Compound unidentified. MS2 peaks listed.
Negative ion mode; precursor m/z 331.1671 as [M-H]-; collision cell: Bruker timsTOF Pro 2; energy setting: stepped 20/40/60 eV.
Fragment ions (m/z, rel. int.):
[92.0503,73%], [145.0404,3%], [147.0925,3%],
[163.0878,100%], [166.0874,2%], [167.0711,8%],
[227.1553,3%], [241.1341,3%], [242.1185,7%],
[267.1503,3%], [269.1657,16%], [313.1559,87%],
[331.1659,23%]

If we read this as [M-H]-, the neutral should be 331.1671 + 1.0073 = 332.1744 Da.
How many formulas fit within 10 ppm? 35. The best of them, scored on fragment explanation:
C15H25FN2O5 -1.1 ppm, 95%
C18H24N2O4 +2.3 ppm, 100%
C12H25N6O3P +5.4 ppm, 99%
Taking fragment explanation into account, C18H24N2O4 ranks highest (+2.3 ppm; RDBE 8).
Sub-formulas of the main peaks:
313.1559 C18H21N2O3-, loss of water (H2O)
269.1657 C17H21N2O-, loss of CH2O3
242.1185 C15H16NO2-, loss of C3H7NO2
241.1341 C15H17N2O-, loss of C3H6O3
167.0711 C9H11O3-, loss of C9H12N2O
163.0878 C9H11N2O-, loss of C9H12O3
92.0503 C6H6N-, loss of C12H17NO4
Product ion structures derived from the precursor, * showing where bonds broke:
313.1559 *C(=O)C1(CC(=O)Nc2ccccc2C(=O)NCC)CCCCC1
167.0711 *C(=O)CC1(C(=O)O)CCCCC1
163.0878 *Nc1ccccc1C(=O)NCC
92.0503 *Nc1ccccc1*
Correct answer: CCNC(=O)c1ccccc1NC(=O)CC1(C(=O)O)CCCCC1 with formula C18H24N2O4
